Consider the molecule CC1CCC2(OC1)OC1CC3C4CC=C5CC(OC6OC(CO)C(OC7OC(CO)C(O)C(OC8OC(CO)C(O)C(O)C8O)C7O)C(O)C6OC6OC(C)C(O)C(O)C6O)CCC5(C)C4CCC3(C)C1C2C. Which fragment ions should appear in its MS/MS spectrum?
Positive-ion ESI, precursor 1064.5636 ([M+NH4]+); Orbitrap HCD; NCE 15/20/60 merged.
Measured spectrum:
- MEDIUM (5–30 %): 71.049 [C4H7O+], 273.098, 397.314
- STRONG (> 30 %): 85.028 [C4H5O2+], 129.055 [C6H9O3+], 147.065 [C6H11O4+], 309.120 [C12H21O9+], 415.323 [C27H43O3+]
